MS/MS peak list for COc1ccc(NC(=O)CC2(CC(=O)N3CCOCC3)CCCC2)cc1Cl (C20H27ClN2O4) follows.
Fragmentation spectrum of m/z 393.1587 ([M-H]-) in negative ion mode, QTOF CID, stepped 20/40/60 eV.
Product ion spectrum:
TALL: m/z 140.9990,167.9850 [C7H3ClNO2-],393.1579 [C20H26ClN2O4-]
MEDIUM: m/z 156.0243
SHORT: m/z 251.0628,267.0833,324.0981 [C16H19ClNO4-]
CCS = 219.8
